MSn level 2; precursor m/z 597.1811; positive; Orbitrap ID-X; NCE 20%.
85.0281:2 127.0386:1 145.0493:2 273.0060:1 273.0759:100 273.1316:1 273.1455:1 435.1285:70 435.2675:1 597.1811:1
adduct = [M+H]+
formula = C27H32O15
fragments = 435.1285 C21H23O10+, 273.0759 C15H13O5+
neutral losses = C6H10O5 (an anhydrohexose) to 435.1285
rdbe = 12
class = Naphthopyrans
smiles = COc1cc(OC2OC(COC3OC(CO)C(O)C(O)C3O)C(O)C(O)C2O)c2c(c1)cc(O)c1c(=O)cc(C)oc12
name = Isorubrofusarin-6-O-|A-gentiobioside
reported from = Senna tora, Senna obtusifolia
